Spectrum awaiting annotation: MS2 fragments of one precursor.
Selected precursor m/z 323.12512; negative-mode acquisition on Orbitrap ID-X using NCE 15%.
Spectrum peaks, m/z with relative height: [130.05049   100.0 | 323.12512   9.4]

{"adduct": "[M-H]-", "formula": "C15H20N2O6", "smiles": "O1CCN(C(=O)NCCOc2ccc(OC)cc2)CC1C(=O)O"}
